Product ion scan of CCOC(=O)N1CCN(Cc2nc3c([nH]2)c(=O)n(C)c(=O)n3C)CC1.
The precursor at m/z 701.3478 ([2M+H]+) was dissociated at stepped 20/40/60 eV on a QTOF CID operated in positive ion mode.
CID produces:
113.072 0.08 <C5H9N2O+>
159.113 1.00 <C7H15N2O2+>
171.113 0.10 <C8H15N2O2+>
193.073 0.73 <C8H9N4O2+>
351.178 0.89 <C15H23N6O4+>
